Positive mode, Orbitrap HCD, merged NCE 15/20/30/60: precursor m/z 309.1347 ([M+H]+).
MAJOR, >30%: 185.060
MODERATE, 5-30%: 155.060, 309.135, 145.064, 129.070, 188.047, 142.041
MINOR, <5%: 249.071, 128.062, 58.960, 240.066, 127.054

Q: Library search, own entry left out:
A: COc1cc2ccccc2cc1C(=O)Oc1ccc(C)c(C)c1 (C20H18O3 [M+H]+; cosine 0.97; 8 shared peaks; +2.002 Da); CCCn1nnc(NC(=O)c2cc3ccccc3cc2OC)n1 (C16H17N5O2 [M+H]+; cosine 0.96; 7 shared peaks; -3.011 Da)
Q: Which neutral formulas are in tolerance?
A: C17H16N4O2 (+0.3 ppm), C10H21F4N2O2P (-0.8 ppm), C11H21ClF4N2O (-1.4 ppm), C14H25FO2S2 (-1.9 ppm), C14H20ClF3N2 (+2.3 ppm); 18 CHNOPSFCl formulas within 5 ppm
Q: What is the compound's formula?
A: C17H16N4O2
Q: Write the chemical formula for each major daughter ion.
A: 185.060 C12H9O2+, 145.064 C10H9O+, 129.070 C10H9+
Q: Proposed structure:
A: COc1cc2ccccc2cc1C(=O)N1CC(n2nccn2)C1
